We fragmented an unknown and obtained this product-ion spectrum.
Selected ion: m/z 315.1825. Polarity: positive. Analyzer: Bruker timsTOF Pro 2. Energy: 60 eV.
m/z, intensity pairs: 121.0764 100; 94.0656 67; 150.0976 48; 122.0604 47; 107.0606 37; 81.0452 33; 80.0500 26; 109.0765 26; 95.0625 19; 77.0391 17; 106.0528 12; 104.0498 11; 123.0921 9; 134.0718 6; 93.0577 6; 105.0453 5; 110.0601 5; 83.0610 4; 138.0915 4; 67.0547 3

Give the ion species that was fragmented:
[M+H]+
MONOISOTOPIC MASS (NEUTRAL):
314.1743
Ion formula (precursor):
C17H23N4O2+
Main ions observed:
122.0604 C7H8NO+, 121.0764 C7H9N2+, 94.0656 C6H8N+
m/z 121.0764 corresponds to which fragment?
C7H9N2+
Seeing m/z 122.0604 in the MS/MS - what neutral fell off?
C10H15N3O
Which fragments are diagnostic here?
77.0391 = phenyl
Composition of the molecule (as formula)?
C17H22N4O2
IHD?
9
What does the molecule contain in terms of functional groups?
amide, tertiary amine, benzene ring, pyrazole
Annotation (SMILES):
CCOc1ccc(NC(=O)CN2Cc3c[nH]nc3C(C)C2)cc1
